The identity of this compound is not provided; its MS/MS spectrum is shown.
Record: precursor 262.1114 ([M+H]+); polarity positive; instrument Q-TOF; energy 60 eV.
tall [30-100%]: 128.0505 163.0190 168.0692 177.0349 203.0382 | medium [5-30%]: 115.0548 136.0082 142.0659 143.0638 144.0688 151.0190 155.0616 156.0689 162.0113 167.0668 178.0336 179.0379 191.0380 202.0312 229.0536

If [M+H]+ is correct, the neutral compound is 262.1114 - 1.0073 = 261.1041 Da.
Of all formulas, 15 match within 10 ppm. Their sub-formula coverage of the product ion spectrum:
C9H13F2N5O2 +1.5 ppm, 69%
C11H19NO4S +2.5 ppm, 47%
C14H16ClN3 +3.2 ppm, 93%
C12H12FN5O +5.9 ppm, 71%
In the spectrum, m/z 202.0312 is attributed to C11H7ClN2+ from C14H16ClN3, which C12H12FN5O cannot reproduce.
We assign C14H16ClN3, which fits the MS/MS peaks best (+3.2 ppm; RDBE = 8).
Assigned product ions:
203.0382 C11H8ClN2+, loss of C3H9N
202.0312 C11H7ClN2+, loss of C3H10N
179.0379 C9H8ClN2+, loss of C5H9N
163.0190 C9H6ClN+, loss of C5H11N2
156.0689 C10H8N2+, loss of C4H9ClN
142.0659 C10H8N+, loss of C4H9ClN2
128.0505 C9H6N+, loss of C5H11ClN2
Taken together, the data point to NC(CNc1ccnc2cc(Cl)ccc12)C1CC1 (C14H16ClN3).
